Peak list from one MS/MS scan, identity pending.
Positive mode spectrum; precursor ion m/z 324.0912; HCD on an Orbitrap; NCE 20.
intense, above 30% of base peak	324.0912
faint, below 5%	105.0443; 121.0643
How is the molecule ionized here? [M+H]+
Neutral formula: C16H13N5OS
Predicted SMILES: COc1ccc(Cc2nn3c(-c4cccnc4)nnc3s2)cc1
Identified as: 6-(4-methoxybenzyl)-3-(pyridin-3-yl)[1,2,4]triazolo[3,4-b][1,3,4]thiadiazole
